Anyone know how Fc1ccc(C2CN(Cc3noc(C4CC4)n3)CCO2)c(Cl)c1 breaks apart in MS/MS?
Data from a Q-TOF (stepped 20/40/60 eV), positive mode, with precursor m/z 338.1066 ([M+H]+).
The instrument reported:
{"moz": [101.0388,121.0454,135.0530,136.0569,143.0064,146.0503,148.0565,157.0224,162.0722,169.0169,182.0176,198.0489,226.0445,228.0597,270.0809,338.1076], "RelativeIntensity": [0.03,0.03,0.04,0.02,0.16,0.02,0.12,0.06,0.13,0.03,0.02,0.19,0.02,1.00,0.07,0.09], "assignment": ["C8H5+","C8H6F+","","C8H7FN+","C7H5ClF+","","C9H7FN+","C8H7ClF+","C10H9FN+","","C9H6ClFN+","C10H10ClFN+","C11H10ClFNO+","C11H12ClFNO+","C12H14ClFN3O+","C16H18ClFN3O2+"]}
Ion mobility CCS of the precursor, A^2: 178.1
